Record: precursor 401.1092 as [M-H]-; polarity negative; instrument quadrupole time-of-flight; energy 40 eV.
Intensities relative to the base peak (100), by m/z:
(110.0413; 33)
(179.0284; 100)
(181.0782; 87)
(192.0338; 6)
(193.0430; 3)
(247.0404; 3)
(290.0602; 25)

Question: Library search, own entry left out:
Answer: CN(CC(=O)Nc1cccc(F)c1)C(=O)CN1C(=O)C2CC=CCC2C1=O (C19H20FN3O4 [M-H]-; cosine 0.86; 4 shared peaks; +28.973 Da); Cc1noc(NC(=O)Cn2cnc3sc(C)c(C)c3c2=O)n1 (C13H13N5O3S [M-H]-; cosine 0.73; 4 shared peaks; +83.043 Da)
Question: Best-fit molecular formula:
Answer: C19H19FN4O3S
Question: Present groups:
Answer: amide; benzene ring; thiophene; pyrimidine; aryl fluoride
Question: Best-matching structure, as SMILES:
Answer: Cc1sc2ncn(CC(=O)N(C)CC(=O)Nc3ccc(F)cc3)c(=O)c2c1C
Question: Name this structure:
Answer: 2-(2-{5,6-dimethyl-4-oxo-3H,4H-thieno[2,3-d]pyrimidin-3-yl}-N-methylacetamido)-N-(4-fluorophenyl)acetamide
